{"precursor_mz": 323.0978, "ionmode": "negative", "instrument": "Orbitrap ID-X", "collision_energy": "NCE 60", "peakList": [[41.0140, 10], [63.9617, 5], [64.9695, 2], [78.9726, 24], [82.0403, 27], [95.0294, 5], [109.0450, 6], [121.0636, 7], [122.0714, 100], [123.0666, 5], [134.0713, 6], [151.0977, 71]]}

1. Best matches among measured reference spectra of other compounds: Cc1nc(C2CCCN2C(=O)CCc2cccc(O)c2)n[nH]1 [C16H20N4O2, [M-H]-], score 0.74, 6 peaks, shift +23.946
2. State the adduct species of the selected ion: [M-H]-
3. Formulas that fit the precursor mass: C18H22Cl2O (+0.9 ppm), C14H17FN4O2S (-1.7 ppm), C9H17F5N4OS (+2.3 ppm); 30 CHNOPSFCl formulas within 5 ppm
4. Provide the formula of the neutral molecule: C14H17FN4O2S
5. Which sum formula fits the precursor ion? C14H16FN4O2S-
6. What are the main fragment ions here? 151.0977 C7H11N4-; 134.0713 C7H8N3-; 123.0666 C5H7N4-; 122.0714 C6H8N3-; 121.0636 C6H7N3-; 109.0450 C7H6F-; 82.0403 C3H4N3-; 78.9726 HNO2S-
7. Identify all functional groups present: sulfonamide, benzene ring, pyrrolidine, aryl fluoride
8. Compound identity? 3-{1-[(3-FLUOROPHENYL)METHANESULFONYL]PYRROLIDIN-2-YL}-5-METHYL-4H-1,2,4-TRIAZOLE
9. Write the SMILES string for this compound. c1c(F)cccc1CS(=O)(=O)N1CCCC1c1n[nH]c(C)n1
